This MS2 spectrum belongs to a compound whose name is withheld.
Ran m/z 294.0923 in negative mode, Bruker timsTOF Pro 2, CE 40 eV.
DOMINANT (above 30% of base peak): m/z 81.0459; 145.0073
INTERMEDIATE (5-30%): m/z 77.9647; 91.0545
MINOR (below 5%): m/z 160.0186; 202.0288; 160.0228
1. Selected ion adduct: [M-H]-
2. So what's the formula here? C13H17N3O3S
3. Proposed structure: n1(C)cc(S(=O)(=O)NCC(O)Cc2ccccc2)cn1
